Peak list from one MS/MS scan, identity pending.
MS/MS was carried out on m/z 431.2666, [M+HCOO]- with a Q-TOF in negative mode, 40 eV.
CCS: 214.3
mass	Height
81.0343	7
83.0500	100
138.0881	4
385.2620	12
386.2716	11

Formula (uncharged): C22H34N4O2. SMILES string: c1(N2CCC(CNC(=O)N3CC(C)(C)OC4(CCCC4)C3)CC2)ccncc1.
